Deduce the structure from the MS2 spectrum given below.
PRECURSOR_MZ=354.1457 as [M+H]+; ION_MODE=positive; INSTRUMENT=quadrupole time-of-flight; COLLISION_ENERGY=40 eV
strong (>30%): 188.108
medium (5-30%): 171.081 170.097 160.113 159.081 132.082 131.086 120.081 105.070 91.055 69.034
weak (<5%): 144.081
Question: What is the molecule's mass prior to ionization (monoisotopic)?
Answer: 353.1376
Question: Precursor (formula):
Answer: C19H20N3O4+
Question: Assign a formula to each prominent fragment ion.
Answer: 188.108 C12H14NO+; 170.097 C12H12N+; 160.113 C11H14N+; 132.082 C9H10N+; 120.081 C8H10N+; 105.070 C8H9+; 91.055 C7H7+; 69.034 C4H5O+
Question: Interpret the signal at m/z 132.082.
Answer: C9H10N+
Question: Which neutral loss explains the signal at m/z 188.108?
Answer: C7H6N2O3
Question: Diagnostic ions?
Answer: 91.055 = benzyl/tropylium
Question: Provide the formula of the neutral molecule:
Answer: C19H19N3O4
Question: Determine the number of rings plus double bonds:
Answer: 12
Question: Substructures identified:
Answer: carboxylic acid, amide, lactam, benzene ring, pyridine
Question: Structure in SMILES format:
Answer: O=C(O)c1cccc(C(=O)NC(CN2CCCC2=O)c2ccccc2)n1
Question: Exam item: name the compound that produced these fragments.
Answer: 6-{[2-(2-oxopyrrolidin-1-yl)-1-phenylethyl]carbamoyl}pyridine-2-carboxylic acid
